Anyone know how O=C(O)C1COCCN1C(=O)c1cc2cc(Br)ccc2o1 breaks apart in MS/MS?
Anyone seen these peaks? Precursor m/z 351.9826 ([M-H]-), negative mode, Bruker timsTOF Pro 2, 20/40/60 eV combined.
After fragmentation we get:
strong (>30%): 194.9453
medium (5-30%): 78.9180 238.9351 307.9925 351.9823
CCS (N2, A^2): 175.3
